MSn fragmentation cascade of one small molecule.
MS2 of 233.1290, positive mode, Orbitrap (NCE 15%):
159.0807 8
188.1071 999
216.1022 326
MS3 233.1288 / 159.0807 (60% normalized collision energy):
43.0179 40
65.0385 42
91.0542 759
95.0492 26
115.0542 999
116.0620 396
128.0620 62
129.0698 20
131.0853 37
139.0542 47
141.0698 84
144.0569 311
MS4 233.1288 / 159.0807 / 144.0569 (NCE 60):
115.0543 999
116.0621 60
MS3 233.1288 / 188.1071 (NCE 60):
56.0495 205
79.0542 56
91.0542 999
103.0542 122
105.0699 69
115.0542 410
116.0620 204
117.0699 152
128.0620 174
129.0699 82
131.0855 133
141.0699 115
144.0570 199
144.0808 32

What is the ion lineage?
C13H17N2O2+, minus C2H6N2O gives C11H11O+, minus CH3 gives C10H8O+
C13H17N2O2+, minus CH3NO gives C12H14NO+
Which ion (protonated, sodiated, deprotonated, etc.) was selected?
[M+H]+
Identify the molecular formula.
C13H16N2O2
Which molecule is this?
E1R
Tentative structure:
CC1C(c2ccccc2)CC(=O)N1CC(N)=O
